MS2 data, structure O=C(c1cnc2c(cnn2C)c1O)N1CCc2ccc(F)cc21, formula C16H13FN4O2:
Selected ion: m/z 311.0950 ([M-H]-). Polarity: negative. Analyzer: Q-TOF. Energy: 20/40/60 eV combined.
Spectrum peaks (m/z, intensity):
mz,intensity,formula
134.041,66,C8H5FN-
136.057,37,C8H7FN-
146.037,3,
147.044,10,
176.046,5,C8H6N3O2-
291.089,7,C16H11N4O2-
311.095,100,C16H12FN4O2-
